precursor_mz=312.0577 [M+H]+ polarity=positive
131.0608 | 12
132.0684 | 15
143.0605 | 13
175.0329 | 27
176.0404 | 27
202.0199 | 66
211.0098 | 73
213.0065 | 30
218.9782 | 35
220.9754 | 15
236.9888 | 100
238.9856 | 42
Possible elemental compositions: C9H7F2N9S (-2.9 ppm), C13H14ClN3O2S (+2.9 ppm), C11H10F5N3S (-3.7 ppm), C9H10N7O4P (-8.9 ppm); 70 CHNOPSFCl formulas within 10 ppm
Deduce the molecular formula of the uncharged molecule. C13H14ClN3O2S
Determine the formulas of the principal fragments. 236.9888 C10H6ClN2OS+; 218.9782 C10H4ClN2S+; 211.0098 C9H8ClN2S+; 176.0404 C9H8N2S+; 175.0329 C9H7N2S+
Precursor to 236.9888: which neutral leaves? C3H9NO
Functional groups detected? alcohol, urea, pyridine, thiophene, aryl chloride
Structure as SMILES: CC(CO)NC(=O)Nc1cccnc1-c1ccc(Cl)s1
Instrument: Bruker timsTOF Pro 2
Energy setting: 40 eV
Collision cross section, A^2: 169.2
